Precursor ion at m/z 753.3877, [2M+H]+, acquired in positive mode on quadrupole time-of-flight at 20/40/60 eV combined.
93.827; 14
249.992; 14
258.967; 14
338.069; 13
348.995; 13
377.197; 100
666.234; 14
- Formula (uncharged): C22H24N4O2
- Product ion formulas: 377.197 C22H25N4O2+
